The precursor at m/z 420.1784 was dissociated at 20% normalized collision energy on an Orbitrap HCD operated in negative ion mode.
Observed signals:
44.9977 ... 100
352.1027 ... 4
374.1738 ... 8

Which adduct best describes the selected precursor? [M+HCOO]-. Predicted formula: C20H21N7O. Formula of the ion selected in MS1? C21H22N7O3-. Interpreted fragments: 374.1738 C20H20N7O-. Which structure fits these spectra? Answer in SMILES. Cn1cc(-c2nn(C)cc2C(=O)NCc2cccc(Cn3cccn3)c2)cn1.
